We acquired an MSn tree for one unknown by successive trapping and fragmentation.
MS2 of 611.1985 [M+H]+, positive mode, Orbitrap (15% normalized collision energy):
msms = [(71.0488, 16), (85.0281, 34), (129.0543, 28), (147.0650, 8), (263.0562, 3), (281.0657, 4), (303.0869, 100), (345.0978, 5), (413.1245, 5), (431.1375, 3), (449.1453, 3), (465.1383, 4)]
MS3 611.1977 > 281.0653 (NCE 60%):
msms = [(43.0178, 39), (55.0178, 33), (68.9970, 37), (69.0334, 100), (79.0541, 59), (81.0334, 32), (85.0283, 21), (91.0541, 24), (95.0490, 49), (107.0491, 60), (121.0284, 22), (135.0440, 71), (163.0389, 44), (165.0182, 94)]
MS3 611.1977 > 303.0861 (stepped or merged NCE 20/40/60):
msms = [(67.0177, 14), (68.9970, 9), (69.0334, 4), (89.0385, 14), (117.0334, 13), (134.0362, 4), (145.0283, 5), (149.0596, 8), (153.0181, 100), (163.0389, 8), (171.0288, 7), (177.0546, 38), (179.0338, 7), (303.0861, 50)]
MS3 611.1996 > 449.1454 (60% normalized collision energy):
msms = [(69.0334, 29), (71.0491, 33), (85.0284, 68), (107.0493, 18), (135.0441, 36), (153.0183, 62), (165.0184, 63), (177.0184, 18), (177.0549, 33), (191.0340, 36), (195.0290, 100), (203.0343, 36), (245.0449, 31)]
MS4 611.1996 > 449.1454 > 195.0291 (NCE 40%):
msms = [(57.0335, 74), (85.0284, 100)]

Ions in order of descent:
C28H35O15+ -(C15H22O8)-> C13H13O7+
C28H35O15+ -(C12H20O9)-> C16H15O6+
C28H35O15+ -(C6H10O5)-> C22H25O10+ -(C13H18O5)-> C9H7O5+
Formula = C28H34O15
Np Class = Shikimates and Phenylpropanoids > Flavonoids > Flavanones
Name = hesperidin
Smiles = O1C(C)C(O)C(O)C(O)C1OCC1OC(Oc2cc(O)c3c(c2)OC(c2ccc(OC)c(O)c2)CC3=O)C(O)C(O)C1O
Main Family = Rutaceae
